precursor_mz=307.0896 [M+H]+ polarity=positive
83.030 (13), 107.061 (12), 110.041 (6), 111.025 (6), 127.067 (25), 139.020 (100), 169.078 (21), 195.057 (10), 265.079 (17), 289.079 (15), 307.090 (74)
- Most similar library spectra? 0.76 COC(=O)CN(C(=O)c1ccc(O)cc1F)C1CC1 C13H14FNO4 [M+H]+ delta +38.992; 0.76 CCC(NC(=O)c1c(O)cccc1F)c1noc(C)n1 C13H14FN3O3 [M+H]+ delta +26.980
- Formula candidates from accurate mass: C16H16FO3P (+0.7 ppm), C15H12F2N2O3 (+2.4 ppm), C23H11F (-7.0 ppm); 63 CHNOPSFCl formulas within 10 ppm
- What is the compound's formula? C15H12F2N2O3
- What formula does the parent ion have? C15H13F2N2O3+
- Annotated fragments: 289.079 C15H11F2N2O2+; 265.079 C13H11F2N2O2+; 127.067 C6H8FN2+; 111.025 C6H4FO+; 107.061 C6H7N2+
- Unsaturation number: 10
- SMILES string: CC(=O)Nc1cc(NC(=O)c2ccc(O)cc2F)ccc1F
- Identify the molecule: N-(3-acetamido-4-fluorophenyl)-2-fluoro-4-hydroxybenzamide
- Instrument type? Bruker timsTOF Pro 2
- Which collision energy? stepped 20/40/60 eV
